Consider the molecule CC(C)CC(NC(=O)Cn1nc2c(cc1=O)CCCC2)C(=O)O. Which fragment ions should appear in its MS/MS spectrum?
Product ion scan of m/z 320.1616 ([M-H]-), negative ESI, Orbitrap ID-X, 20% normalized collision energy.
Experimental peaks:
idx,Peak m/z,relative abundance
1,130.086,36
2,139.087,2
3,141.102,7
4,149.071,5
5,156.065,8
6,191.081,2
7,320.159,100
